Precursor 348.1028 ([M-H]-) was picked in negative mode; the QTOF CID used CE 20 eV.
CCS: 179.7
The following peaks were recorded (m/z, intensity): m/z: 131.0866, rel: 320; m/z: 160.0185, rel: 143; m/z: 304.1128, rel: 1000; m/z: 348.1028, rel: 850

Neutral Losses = CO2 (carbon dioxide) to 304.1128
Formula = C16H19N3O4S
Name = rac-(3R,4S)-1-[(1-methyl-1H-pyrazol-4-yl)sulfonyl]-4-(3-methylphenyl)pyrrolidine-3-carboxylic acid
Smiles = Cc1cccc(C2CN(S(=O)(=O)c3cnn(C)c3)CC2C(=O)O)c1
